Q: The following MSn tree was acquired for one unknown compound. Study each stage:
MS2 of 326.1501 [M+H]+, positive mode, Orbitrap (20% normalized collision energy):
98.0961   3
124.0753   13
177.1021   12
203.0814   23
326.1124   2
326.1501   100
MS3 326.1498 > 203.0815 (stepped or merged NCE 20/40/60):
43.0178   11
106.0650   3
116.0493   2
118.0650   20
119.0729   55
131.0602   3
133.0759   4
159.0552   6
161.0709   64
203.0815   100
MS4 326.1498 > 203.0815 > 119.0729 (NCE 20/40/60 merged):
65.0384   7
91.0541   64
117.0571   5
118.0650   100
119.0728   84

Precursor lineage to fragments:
C18H20N3O3+ -(C7H9NO)-> C11H11N2O2+ -(C3H2NO2)-> C8H9N+
Which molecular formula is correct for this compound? C18H19N3O3. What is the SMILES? COc1ccc(NC(=O)Nc2ccc3c(c2)CCN3C(C)=O)cc1.
